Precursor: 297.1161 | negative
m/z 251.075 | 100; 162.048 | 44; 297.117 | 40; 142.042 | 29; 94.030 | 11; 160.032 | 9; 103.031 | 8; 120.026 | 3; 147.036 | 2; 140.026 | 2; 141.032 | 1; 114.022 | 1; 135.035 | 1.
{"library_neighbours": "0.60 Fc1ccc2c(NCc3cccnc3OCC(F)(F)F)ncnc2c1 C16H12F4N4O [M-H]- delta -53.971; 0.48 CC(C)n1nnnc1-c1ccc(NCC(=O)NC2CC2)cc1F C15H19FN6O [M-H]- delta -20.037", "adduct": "[M-H]-", "neutral_mass": "298.1230", "candidate_formulas": "C16H15FN4O (+1.3 ppm), C13H16F2N4O2 (-2.5 ppm), C15H20ClFN2O (-4.8 ppm), C19H14N4 (+5.1 ppm), C12H23FO5S (-5.5 ppm); 31 CHNOPSFCl formulas within 10 ppm", "formula": "C16H15FN4O", "precursor_ion": "C16H14FN4O-", "fragments": "251.075 C14H8FN4-; 162.048 C8H5FN3-; 160.032 C8H3FN3-; 103.031 C6H3N2-; 94.030 C5H4NO-", "smiles": "CCOc1ncccc1CNc1ncnc2c(F)cccc12", "name": "N-[(2-ethoxypyridin-3-yl)methyl]-8-fluoroquinazolin-4-amine", "instrument": "Bruker timsTOF Pro 2", "collision_energy": "20/40/60 eV combined", "ccs": "173.4"}
